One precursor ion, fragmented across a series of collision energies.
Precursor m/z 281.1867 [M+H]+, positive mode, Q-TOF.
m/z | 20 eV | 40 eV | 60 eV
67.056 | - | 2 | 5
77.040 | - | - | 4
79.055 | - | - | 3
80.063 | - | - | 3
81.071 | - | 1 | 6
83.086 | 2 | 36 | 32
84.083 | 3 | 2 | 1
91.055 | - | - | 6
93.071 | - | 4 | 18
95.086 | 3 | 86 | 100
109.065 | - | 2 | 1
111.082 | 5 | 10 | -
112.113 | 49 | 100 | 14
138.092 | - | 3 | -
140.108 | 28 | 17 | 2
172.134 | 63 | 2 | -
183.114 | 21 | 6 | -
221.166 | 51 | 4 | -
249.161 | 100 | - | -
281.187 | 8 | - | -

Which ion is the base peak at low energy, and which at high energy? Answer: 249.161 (C14H21N2O2+) and 95.086 (C7H11+), respectively.
1. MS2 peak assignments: 249.161 C14H21N2O2+; 221.166 C13H21N2O+; 183.114 C9H15N2O2+; 172.134 C9H18NO2+; 140.108 C8H14NO+; 112.113 C7H14N+; 111.082 C7H11O+; 95.086 C7H11+
2. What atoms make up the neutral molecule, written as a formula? C15H24N2O3
3. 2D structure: COC(=O)C1(CNC(=O)NC2CC=CC2)CCCCC1
4. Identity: methyl 1-({[(cyclopent-3-en-1-yl)carbamoyl]amino}methyl)cyclohexane-1-carboxylate
